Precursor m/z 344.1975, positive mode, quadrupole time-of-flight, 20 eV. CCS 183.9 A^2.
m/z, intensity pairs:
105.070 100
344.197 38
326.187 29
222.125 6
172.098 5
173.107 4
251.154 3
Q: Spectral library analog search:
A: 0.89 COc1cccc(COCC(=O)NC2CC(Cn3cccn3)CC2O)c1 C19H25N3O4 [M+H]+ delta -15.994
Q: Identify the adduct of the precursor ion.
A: [M+H]+
Q: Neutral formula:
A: C19H25N3O3
Q: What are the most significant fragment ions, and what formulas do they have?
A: 326.187 C19H24N3O2+; 222.125 C11H16N3O2+; 172.098 C8H14NO3+; 105.070 C8H9+
Q: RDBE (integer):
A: 9
Q: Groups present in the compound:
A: amide, alcohol, benzene ring, pyrazole
Q: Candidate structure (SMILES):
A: Cc1ccccc1COCC(=O)NC1CC(Cn2cccn2)CC1O
Q: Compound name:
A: rac-N-[(1R,2R)-2-hydroxy-4-[(1H-pyrazol-1-yl)methyl]cyclopentyl]-2-[(2-methylphenyl)methoxy]acetamide
